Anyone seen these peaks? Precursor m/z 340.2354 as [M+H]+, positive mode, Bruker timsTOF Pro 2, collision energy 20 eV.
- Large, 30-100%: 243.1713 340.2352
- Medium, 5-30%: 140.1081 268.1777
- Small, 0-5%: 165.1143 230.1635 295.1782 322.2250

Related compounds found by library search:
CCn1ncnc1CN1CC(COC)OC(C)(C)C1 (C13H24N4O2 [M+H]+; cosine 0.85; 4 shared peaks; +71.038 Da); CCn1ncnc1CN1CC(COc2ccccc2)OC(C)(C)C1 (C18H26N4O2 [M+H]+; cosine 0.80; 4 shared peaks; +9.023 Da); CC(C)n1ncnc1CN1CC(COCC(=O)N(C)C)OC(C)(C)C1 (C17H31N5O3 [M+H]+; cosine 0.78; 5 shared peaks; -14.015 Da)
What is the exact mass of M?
339.2270
Formulas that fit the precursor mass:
C14H34N3O4P (-1.7 ppm), C16H29N5O3 (+3.2 ppm), C14H31F2N5S (+3.8 ppm), C16H32ClF2N3 (+8.4 ppm); 15 CHNOPSFCl formulas within 10 ppm
Which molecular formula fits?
C16H29N5O3
Compute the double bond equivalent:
5
Elucidated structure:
CCn1ncnc1CN1CC(COCC(=O)N(C)C)OC(C)(C)C1
